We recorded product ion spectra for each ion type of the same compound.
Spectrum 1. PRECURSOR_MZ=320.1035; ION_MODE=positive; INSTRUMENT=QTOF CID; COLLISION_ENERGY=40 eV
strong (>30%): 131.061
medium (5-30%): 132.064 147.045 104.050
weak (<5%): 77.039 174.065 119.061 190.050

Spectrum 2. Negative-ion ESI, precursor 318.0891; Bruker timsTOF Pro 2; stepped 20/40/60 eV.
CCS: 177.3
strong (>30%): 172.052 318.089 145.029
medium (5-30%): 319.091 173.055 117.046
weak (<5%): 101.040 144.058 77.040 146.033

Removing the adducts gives 319.0962 from 320.1035 as [M+H]+; 319.0964 from 318.0891 as [M-H]-.
Question: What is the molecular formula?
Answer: C18H13N3O3
Question: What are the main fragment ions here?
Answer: from the [M+H]+ precursor, 147.045 C9H7O2+; 131.061 C8H7N2+
Question: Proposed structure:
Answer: c12ccccc1oc(C(=O)NCc1nc3ccccc3[nH]1)cc2=O
